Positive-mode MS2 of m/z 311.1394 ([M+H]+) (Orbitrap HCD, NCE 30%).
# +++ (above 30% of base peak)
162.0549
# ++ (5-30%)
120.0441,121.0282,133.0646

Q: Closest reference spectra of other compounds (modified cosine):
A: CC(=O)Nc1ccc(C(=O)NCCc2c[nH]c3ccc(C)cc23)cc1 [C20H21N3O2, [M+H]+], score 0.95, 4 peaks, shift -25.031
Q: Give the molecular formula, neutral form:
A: C18H18N2O3
Q: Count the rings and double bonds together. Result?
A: 11
Q: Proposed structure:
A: CC(=O)Nc1ccc(C(=O)NCC2COc3ccccc32)cc1
